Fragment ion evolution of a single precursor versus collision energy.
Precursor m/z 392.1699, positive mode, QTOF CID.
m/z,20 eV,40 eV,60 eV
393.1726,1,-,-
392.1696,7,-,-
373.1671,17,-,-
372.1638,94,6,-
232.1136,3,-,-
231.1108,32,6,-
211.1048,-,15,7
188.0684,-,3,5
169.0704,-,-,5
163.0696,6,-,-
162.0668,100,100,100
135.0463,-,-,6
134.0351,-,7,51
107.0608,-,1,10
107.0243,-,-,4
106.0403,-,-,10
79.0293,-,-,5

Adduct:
[M+H]+
For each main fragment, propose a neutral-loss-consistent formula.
372.1638 C19H20F2N5O+; 231.1108 C11H14F3N2+; 162.0668 C8H8N3O+; 134.0351 C6H4N3O+; 107.0608 C6H7N2+
So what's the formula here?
C19H20F3N5O
Proposed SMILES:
c1cc(N2CCN(C(=O)Nc3cnc(C4CC4)nc3)CC2)ccc1C(F)(F)F
